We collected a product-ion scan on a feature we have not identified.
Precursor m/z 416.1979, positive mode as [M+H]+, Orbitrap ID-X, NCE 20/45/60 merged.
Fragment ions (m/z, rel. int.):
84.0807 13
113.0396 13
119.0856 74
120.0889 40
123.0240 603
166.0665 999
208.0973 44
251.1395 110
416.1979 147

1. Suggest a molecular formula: C22H26FN3O4
2. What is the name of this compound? Flesinoxan
3. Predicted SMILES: O=C(NCCN1CCN(c2cccc3c2OCC(CO)O3)CC1)c1ccc(F)cc1
